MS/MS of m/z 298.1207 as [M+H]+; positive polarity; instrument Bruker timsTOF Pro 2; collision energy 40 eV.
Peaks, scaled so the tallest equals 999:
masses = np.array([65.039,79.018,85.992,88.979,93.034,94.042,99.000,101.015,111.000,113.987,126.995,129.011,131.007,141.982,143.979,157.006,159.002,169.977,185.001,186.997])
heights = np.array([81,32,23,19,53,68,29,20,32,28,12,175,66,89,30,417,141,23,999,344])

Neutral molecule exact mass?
297.1132
The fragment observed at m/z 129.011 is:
C6H6ClO+
Elemental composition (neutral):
C15H20ClNO3
functional_groups:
amide, methoxy, benzene ring, aryl chloride
Assigned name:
3-chloro-N-cyclopropyl-5-methoxy-4-(2-methylpropoxy)benzamide
What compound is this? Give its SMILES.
COc1cc(C(=O)NC2CC2)cc(Cl)c1OCC(C)C
